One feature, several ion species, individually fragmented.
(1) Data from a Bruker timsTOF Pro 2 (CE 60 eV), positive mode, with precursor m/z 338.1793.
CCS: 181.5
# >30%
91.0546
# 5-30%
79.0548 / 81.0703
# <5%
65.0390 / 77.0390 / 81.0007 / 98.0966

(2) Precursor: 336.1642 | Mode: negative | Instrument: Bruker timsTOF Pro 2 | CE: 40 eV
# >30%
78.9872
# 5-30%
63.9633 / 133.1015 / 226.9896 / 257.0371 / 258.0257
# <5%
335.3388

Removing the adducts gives 337.1720 from 338.1793 as [M+H]+, 337.1715 from 336.1642 as [M-H]-.
Formula	C18H27NO3S
Fragments	from the [M-H]- precursor, 133.1015 C10H13-; 78.9872 CH3O2S-; 63.9633 O2S-
Smiles	c1(C(CCC)C(=O)NC2CCCC(S(C)(=O)=O)C2)ccccc1
